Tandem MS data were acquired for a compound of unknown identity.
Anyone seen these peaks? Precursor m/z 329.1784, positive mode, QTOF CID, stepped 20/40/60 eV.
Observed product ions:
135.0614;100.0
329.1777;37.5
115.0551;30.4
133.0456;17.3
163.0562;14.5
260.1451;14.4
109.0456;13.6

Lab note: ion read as [M+H]+, so M = 329.1784 - 1.0073 = 328.1711 Da.
With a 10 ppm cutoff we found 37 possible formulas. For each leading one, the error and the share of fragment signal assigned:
C15H22F2N4O2 +0.1 ppm, 92%
C16H26FN2O2P -1.4 ppm, 92%
C18H21FN4O +3.6 ppm, 100%
C8H19F3N10O +4.8 ppm, 93%
C11H18F2N10 +8.3 ppm, 92%
Best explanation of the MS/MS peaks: C18H21FN4O (+3.6 ppm, RDBE 10).
MS2 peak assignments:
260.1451 C16H19FNO+, loss of C2H3N3
163.0562 C10H8FO+, loss of C8H14N4
135.0614 C9H8F+, loss of C9H14N4O
133.0456 C9H6F+, loss of C9H16N4O
109.0456 C7H6F+, loss of C11H16N4O; fluorobenzyl
Substructure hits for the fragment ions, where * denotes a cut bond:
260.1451 *CC1CCCN(C(=O)C2(c3ccc(F)cc3)CC2)C1
163.0562 *C(=O)C1(c2ccc(F)cc2)CC1
135.0614 *C1(c2ccc(F)cc2)CC1
133.0456 *C1(c2ccc(F)cc2)CC1
Final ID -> O=C(N1CCCC(Cn2cncn2)C1)C1(c2ccc(F)cc2)CC1 | C18H21FN4O
